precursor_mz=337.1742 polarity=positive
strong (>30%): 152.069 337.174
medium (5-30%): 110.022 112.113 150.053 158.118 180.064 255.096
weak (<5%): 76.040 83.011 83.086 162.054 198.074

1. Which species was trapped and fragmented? [M+H]+
2. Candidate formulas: C10H21FN8O4 (-0.2 ppm), C8H23F3N8OS (+0.5 ppm), C15H23F3N2O3 (+2.5 ppm), C12H24N4O7 (+7.2 ppm), C13H23ClF2N6 (+8.5 ppm); 43 CHNOPSFCl formulas within 10 ppm
3. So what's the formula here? C15H23F3N2O3
4. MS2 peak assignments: 158.118 C8H16NO2+, 152.069 C6H9F3N+, 110.022 C3H3F3N+
5. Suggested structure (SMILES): O=C(O)CN(C(=O)C1CCN(CC(F)(F)F)C1)C1CCCCC1
6. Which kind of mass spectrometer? Bruker timsTOF Pro 2
7. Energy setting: 20/40/60 eV combined
8. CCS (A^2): 174.7
